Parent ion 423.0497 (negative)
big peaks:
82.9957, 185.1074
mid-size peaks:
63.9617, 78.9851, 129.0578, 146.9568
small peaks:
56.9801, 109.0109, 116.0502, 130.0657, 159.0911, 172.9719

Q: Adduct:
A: [M-H]-
Q: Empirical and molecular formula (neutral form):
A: C18H20N2O4S3
Q: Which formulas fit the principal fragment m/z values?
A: 185.1074 C12H13N2-, 146.9568 C4H3O2S2-, 129.0578 C9H7N-, 82.9957 C4H3S-, 78.9851 CH3O2S-, 63.9617 O2S-, 56.9801 C2HS-
Q: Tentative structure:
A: O=S1(=O)CC(NCCc2c[nH]c3ccccc23)C(S(=O)(=O)c2cccs2)C1
Q: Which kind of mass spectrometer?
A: Orbitrap ID-X, MSn scans merged into one pseudo-MS2
Q: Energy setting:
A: merged NCE 20/30/40/60
